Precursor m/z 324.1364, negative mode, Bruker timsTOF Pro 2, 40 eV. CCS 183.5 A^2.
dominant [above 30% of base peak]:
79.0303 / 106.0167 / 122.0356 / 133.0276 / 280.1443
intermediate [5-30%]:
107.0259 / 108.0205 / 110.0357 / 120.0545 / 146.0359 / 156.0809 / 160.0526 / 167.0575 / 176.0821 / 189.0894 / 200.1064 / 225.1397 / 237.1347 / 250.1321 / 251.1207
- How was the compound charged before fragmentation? [M-H]-
- Which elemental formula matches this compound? C18H19N3O3
- Identify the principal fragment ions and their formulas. 122.0356 C5H4N3O-; 106.0167 C5H2N2O-; 79.0303 C4H3N2-
- Connectivity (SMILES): O=C(O)c1cnc(C(=O)N2CCCC2CCc2ccccc2)cn1
- Name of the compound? 5-[2-(2-phenylethyl)pyrrolidine-1-carbonyl]pyrazine-2-carboxylic acid
